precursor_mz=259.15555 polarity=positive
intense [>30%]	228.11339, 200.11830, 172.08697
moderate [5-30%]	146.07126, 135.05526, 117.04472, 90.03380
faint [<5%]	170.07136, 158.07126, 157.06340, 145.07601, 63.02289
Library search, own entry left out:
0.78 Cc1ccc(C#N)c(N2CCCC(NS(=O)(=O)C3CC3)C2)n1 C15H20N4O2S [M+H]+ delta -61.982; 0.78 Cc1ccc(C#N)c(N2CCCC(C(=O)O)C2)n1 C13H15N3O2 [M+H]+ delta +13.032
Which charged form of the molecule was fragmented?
[M+H]+
Candidate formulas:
C6H20ClFN8 (-0.3 ppm), C14H18N4O (+0.8 ppm), C14H26S2 (+2.6 ppm), C11H19FN4O2 (-3.6 ppm)
So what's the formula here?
C14H18N4O
SMILES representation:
CNC(=O)C1CCCCN1c1ccc(C#N)c(C)n1
Instrument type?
Orbitrap ID-X, MSn scans merged into one pseudo-MS2
CE:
NCE 15/20/40/60 merged
